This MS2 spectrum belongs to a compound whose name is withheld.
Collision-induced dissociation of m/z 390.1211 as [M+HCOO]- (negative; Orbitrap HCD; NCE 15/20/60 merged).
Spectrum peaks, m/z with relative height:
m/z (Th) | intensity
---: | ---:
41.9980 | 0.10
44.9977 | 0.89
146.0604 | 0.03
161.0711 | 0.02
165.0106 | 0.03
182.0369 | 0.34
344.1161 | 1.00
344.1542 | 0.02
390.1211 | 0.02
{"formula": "C18H20ClN3O2", "groups": "amide; benzene ring; aryl chloride", "name": "3-(3-chlorophenyl)-N-(2-methyl-3-oxo-2,3,5,6,7,8-hexahydrocinnolin-6-yl)propanamide", "smiles": "Cn1nc2c(cc1=O)CC(NC(=O)CCc1cccc(Cl)c1)CC2"}
